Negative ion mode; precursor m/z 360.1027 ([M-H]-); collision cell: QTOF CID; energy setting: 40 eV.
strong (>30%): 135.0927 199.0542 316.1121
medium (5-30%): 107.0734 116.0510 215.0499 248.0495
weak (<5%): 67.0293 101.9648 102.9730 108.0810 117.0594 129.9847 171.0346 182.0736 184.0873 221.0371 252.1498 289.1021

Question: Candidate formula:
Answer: C17H19N3O4S
Question: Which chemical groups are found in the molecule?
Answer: carboxylic acid, aniline nitrogen, sulfonamide, benzene ring, pyrazole
Question: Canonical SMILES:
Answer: c1ccc2c(c1C(=O)O)N(S(=O)(=O)c1cnn(C3CCCC3)c1)CC2
Question: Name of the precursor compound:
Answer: 1-[(1-cyclopentyl-1H-pyrazol-4-yl)sulfonyl]-2,3-dihydro-1H-indole-7-carboxylic acid
